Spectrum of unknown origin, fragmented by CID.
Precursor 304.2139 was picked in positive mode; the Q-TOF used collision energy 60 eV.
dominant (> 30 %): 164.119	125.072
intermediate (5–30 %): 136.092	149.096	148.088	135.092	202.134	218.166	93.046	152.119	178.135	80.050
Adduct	[M+H]+
Formula	C16H25N5O
Smiles	Cc1cc(N2CCC(N3CCNC3=O)CC2)nc(C(C)C)n1
Name	1-{1-[6-methyl-2-(propan-2-yl)pyrimidin-4-yl]piperidin-4-yl}imidazolidin-2-one
